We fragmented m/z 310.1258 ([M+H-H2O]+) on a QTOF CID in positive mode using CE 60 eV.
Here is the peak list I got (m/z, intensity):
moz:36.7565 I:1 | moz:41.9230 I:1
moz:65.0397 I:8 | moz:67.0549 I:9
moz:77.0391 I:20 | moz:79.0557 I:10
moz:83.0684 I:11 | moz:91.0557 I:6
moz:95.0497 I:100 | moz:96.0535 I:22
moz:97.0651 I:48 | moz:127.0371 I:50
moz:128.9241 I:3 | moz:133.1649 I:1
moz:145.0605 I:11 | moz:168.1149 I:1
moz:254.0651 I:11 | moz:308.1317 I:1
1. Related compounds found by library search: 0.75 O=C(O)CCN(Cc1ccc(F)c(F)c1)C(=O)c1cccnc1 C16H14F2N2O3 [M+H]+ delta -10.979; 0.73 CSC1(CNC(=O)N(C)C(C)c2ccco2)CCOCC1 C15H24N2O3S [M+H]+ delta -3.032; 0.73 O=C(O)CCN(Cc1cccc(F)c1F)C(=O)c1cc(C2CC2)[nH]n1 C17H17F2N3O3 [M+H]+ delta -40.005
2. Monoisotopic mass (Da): 327.1282
3. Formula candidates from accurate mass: C16H19F2NO4 (+2.7 ppm), C14H16F3N5O (-4.9 ppm), C12H21F3N3O2P (-10.0 ppm); 46 CHNOPSFCl formulas within 10 ppm
4. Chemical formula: C16H19F2NO4
5. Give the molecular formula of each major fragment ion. 127.0371 C7H5F2+; 97.0651 C6H9O+; 95.0497 C6H7O+
6. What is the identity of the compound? 3-[2-(2,4-difluorophenyl)acetamido]-2-(oxan-4-yl)propanoic acid
7. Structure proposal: O=C(Cc1ccc(F)cc1F)NCC(C(=O)O)C1CCOCC1
